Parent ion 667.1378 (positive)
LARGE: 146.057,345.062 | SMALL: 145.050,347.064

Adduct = [2M+Na]+
Neutral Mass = 322.0736
Formula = C13H14N4O4S
Name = methyl 4-{4H,5H,6H,7H-[1,2,4]triazolo[1,5-a]pyrimidine-4-sulfonyl}benzoate
Smiles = COC(=O)c1ccc(S(=O)(=O)N2CCCn3ncnc32)cc1
Instrument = Bruker timsTOF Pro 2
Collision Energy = 60 eV
Ccs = 251.4
